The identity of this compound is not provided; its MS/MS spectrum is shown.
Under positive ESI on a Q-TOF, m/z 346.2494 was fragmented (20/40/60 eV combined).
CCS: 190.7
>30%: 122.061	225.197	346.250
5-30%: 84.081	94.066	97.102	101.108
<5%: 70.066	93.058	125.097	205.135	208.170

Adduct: [M+H]+
Formula: C20H31N3O2
Smiles: Cc1ccc(O)c(CN2CCC(NC(=O)CC3CCCCC3)CC2)n1
